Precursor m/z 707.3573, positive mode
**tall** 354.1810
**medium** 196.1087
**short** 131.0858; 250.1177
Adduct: [2M+H]+
Neutral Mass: 353.1739
Formula: C20H23N3O3
Smiles: Cn1cncc1C1CN(C(=O)C2CC(c3ccccc3)C2)CC1C(=O)O
Instrument: Bruker timsTOF Pro 2
Collision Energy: stepped 20/40/60 eV
Ccs: 255.7
